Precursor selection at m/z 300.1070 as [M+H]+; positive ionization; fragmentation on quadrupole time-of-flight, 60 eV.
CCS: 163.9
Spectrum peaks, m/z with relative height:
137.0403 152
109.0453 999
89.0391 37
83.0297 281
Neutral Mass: 299.0991
Precursor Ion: C14H19FNO3S+
Fragments: 137.0403 C8H6FO+, 109.0453 C7H6F+, 89.0391 C7H5+
Diagnostic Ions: 109.0453 = fluorobenzyl
Formula: C14H18FNO3S
Rdbe: 6
Groups: amide, benzene ring, aryl fluoride
Smiles: Cc1cc(F)ccc1C(=O)N1CCC(C)S(=O)(=O)CC1
